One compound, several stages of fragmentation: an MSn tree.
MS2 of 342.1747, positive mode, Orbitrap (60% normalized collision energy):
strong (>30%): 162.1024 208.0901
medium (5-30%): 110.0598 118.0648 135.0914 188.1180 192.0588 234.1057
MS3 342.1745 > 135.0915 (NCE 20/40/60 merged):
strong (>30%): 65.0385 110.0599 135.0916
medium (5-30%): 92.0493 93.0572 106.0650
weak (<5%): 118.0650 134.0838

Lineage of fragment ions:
C18H24N5S+ -(C10H13N3S)-> C8H11N2+
adduct: [M+H]+
formula: C18H23N5S
smiles: CSc1nc(C2CC2)cc(N2CCN(Cc3ccccn3)CC2)n1
name: 4-cyclopropyl-2-(methylsulfanyl)-6-{4-[(pyridin-2-yl)methyl]piperazin-1-yl}pyrimidine
